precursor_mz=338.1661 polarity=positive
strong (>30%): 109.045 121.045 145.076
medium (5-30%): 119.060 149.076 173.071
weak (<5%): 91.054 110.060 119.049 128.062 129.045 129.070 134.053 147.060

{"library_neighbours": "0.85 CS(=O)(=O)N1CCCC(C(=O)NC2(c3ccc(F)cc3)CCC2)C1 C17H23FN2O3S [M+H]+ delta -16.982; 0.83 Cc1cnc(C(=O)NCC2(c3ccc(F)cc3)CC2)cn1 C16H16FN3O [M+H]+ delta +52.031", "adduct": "[M+H]+", "formula": "C20H20FN3O", "groups": "amide; benzene ring; pyridine; imidazole; aryl fluoride", "smiles": "Cc1cccn2c(CC(=O)NCC3(c4ccc(F)cc4)CC3)cnc12", "instrument": "Orbitrap ID-X", "collision_energy": "60% (normalized)"}
